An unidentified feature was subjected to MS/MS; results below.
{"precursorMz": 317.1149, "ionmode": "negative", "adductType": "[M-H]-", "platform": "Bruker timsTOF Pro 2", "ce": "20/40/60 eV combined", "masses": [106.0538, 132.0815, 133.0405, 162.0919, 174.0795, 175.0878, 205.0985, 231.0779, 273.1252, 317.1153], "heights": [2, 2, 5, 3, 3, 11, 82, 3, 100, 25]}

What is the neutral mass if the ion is [M-H]-? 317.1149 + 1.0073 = 318.1222 Da.
A 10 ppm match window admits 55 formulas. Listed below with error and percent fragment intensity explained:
C9H18N8O3S -0.3 ppm, 100%
C16H18N2O5 +1.9 ppm, 100%
C12H22F3O4P +4.4 ppm, 100%
C10H19N6O4P +5.1 ppm, 100%
Rather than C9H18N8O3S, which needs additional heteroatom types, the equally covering C16H18N2O5 is selected (+1.9 ppm, RDBE 9).
Going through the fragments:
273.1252 C15H17N2O3-, loss of carbon dioxide (CO2)
205.0985 C11H13N2O2-, loss of C5H4O3
175.0878 C10H11N2O-, loss of C6H6O4
162.0919 C10H12NO-, loss of C6H5NO4
133.0405 C7H5N2O-, loss of C9H12O4
Rough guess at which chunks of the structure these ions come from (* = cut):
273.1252 *C1(C(=O)Nc2ccc(NC(=O)C3CCCO3)cc2)CC1
205.0985 *Nc1ccc(NC(=O)C2CCCO2)cc1
175.0878 *Nc1ccc(NC(=O)C2(*)CC2)cc1
162.0919 *c1ccc(NC(=O)C2(*)CC2)cc1
Formula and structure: C16H18N2O5; O=C(Nc1ccc(NC(=O)C2(C(=O)O)CC2)cc1)C1CCCO1
